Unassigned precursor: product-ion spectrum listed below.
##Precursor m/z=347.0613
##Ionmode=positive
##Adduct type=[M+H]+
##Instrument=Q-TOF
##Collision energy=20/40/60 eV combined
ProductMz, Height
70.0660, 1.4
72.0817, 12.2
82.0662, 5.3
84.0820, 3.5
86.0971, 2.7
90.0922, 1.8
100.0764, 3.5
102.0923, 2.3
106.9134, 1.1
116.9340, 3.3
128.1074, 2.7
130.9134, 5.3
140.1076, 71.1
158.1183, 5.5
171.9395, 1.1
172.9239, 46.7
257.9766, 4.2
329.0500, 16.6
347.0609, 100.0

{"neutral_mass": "346.0528", "precursor_ion": "C13H20BrN2O4+", "fragments": "329.0500 C13H18BrN2O3+; 257.9766 C9H9BrNO3+; 172.9239 C5H2BrO2+; 158.1183 C8H16NO2+; 140.1076 C8H14NO+; 100.0764 C5H10NO+; 82.0662 C5H8N+; 72.0817 C4H10N+", "neutral_losses": "H2O (water) to 329.0500", "diagnostic_ions": "100.0764 = methylene-morpholinium", "formula": "C13H19BrN2O4", "rdbe": "5", "groups": "amide; alcohol; tertiary amine; morpholine; furan; aryl bromide", "smiles": "CC1COCC(CO)(CNC(=O)c2ccoc2Br)N1C"}
